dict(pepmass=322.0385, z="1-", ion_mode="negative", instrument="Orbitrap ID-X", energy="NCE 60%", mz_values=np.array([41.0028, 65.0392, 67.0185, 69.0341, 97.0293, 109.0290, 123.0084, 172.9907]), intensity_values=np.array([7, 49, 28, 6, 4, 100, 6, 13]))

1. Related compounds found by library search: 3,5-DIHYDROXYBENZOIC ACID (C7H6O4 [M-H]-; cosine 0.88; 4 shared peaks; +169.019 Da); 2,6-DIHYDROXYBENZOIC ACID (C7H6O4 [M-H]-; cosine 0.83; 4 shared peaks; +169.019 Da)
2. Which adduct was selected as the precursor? [M-H]-
3. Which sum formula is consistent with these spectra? C14H13NO6S
4. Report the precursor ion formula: C14H12NO6S-
5. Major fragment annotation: 172.9907 C6H5O4S-, 109.0290 C6H5O2-, 65.0392 C5H5-
6. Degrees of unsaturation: 9
7. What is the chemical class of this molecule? Benzenoids > Benzene and substituted derivatives > Benzenesulfonamides
8. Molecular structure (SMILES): O=S(=O)(c1ccc(O)cc1O)N1Cc2cc(O)cc(O)c2C1
9. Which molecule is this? PS10
